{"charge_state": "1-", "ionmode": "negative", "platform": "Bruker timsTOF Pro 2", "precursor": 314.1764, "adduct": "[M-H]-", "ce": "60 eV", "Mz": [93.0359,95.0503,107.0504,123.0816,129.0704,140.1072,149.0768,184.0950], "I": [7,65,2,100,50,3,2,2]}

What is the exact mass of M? 315.1834. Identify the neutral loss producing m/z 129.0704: C9H15NO3. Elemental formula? C19H25NO3. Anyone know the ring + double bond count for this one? 8. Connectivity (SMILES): Cc1ccc2c(c1)C(NC(=O)CC1CCC(C(=O)O)CC1)CC2.
